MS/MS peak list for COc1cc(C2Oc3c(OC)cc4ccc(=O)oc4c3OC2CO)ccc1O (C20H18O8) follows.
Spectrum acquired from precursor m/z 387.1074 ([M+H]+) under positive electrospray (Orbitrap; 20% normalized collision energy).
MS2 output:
MAJOR (over 30%): 387.106 / 337.070 / 162.067 / 161.059
MODERATE (5 to 30%): 369.096 / 357.095 / 263.055 / 209.044 / 207.029 / 163.075 / 149.059 / 131.049
MINOR (up to 5%): 180.078 / 150.067 / 147.044 / 133.065
